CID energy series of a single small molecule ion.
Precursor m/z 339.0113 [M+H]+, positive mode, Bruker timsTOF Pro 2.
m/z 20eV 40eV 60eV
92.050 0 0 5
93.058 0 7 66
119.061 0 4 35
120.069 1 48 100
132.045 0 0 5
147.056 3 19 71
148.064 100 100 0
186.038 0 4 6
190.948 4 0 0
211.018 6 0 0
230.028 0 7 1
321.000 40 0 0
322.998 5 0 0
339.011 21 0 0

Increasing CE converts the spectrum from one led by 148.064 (C8H8N2O+) to one led by 120.069 (C7H8N2+).
{"fragments": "321.000 C13H9N2O4S2+, 148.064 C8H8N2O+, 147.056 C8H7N2O+, 120.069 C7H8N2+, 119.061 C7H7N2+, 93.058 C6H7N+", "formula": "C13H10N2O5S2", "smiles": "O=C(O)c1cc(S(=O)(=O)Nc2cccc3c2C(=O)NC3)cs1"}
